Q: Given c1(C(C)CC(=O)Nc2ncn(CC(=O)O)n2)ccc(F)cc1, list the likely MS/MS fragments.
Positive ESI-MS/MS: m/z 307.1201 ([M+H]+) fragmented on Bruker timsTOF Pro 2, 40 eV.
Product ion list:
over 30%	97.0511,103.0543,123.0609,143.0568
5 to 30%	70.0394,77.0379,85.0506,167.0573
Collision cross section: 169.1
